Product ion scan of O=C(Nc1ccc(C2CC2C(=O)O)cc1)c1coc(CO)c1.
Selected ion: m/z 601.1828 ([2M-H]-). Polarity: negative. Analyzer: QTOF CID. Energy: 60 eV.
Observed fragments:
226.088 ... 100.0
300.088 ... 17.6
256.098 ... 14.2
67.019 ... 6.9
200.072 ... 6.2
270.076 ... 5.1
158.061 ... 3.5
202.049 ... 2.9
132.081 ... 2.4
CCS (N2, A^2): 230.4
